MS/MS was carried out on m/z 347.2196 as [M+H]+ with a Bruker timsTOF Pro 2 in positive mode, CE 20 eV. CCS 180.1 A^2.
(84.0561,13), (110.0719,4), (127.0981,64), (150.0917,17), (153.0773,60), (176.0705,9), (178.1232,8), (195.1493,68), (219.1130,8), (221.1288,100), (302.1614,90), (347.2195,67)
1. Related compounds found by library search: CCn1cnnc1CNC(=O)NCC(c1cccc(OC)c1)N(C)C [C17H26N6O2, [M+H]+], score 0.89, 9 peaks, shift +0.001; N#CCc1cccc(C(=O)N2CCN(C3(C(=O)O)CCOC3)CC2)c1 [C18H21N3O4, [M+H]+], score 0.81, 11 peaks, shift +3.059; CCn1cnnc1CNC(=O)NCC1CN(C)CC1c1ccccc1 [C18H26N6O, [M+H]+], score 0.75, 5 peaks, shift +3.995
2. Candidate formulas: C17H26N6O2 (+1.7 ppm), C11H28F2N6O4 (-4.9 ppm), C25H27F (+7.6 ppm); 29 CHNOPSFCl formulas within 10 ppm
3. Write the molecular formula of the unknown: C17H26N6O2
4. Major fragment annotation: 302.1614 C15H20N5O2+, 221.1288 C12H17N2O2+, 195.1493 C11H19N2O+, 176.0705 C10H10NO2+, 153.0773 C6H9N4O+, 150.0917 C9H12NO+, 127.0981 C5H11N4+, 84.0561 C3H6N3+
5. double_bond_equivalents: 8
6. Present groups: methoxy, tertiary amine, urea, benzene ring
7. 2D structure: COc1cccc(C(CNC(=O)NC(C)c2nncn2C)N(C)C)c1
